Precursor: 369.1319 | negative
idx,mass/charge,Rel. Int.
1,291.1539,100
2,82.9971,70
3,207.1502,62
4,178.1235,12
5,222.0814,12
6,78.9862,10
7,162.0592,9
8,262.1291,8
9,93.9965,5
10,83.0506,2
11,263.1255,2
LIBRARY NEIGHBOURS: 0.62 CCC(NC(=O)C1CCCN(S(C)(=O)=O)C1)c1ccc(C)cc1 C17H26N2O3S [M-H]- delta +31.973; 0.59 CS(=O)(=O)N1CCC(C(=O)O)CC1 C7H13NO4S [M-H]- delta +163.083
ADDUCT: [M-H]-
CANDIDATE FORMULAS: C17H26N2O3S2 (+1.9 ppm), C12H18F4N6O3 (+4.1 ppm), C13H28ClN4O2PS (+8.8 ppm), C16H25ClF2O5 (+9.0 ppm); 99 CHNOPSFCl formulas within 10 ppm
FORMULA: C17H26N2O3S2
GROUPS: amide, sulfonamide, piperidine, thiophene
SMILES: CS(=O)(=O)N1CCCC(C(=O)NC(c2cccs2)C2CCCC2)C1
INSTRUMENT: Bruker timsTOF Pro 2
COLLISION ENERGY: 40 eV
CCS: 185.2
